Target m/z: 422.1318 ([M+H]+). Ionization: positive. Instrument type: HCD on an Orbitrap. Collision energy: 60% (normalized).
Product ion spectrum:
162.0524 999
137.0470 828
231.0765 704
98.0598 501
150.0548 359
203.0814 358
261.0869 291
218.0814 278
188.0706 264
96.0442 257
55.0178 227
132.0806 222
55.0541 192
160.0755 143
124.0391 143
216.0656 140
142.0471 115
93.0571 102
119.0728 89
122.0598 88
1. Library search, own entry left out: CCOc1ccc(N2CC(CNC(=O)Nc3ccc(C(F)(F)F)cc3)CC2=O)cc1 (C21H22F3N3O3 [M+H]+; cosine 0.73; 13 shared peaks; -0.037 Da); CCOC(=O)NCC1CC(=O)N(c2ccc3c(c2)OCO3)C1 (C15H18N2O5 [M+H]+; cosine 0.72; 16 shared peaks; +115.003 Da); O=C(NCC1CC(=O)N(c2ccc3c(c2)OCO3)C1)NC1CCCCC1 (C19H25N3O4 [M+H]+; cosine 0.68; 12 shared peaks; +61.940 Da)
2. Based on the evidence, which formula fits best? C20H18F3N3O4
3. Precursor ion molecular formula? C20H19F3N3O4+
4. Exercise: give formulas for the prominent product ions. 231.0765 C12H11N2O3+; 162.0524 C7H7F3N+; 137.0470 C7H7NO2+
5. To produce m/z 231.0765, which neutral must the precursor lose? C8H8F3NO
6. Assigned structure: c1(NC(=O)NCC2CC(=O)N(c3ccc4c(c3)OCO4)C2)cccc(C(F)(F)F)c1
